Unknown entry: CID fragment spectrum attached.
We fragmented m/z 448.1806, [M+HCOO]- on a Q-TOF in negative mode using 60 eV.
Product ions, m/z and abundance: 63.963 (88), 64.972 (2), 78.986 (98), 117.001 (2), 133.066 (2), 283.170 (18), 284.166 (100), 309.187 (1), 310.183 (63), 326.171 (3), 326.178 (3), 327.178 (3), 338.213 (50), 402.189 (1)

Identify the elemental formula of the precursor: C23H30NO6S-
Which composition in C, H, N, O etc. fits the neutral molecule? C22H29NO4S
Give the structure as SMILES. COc1ccc(C23CC4CC(CC(C(=O)NC5CCS(=O)(=O)C5)(C4)C2)C3)cc1
Name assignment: N-(1,1-dioxo-1lambda6-thiolan-3-yl)-3-(4-methoxyphenyl)adamantane-1-carboxamide
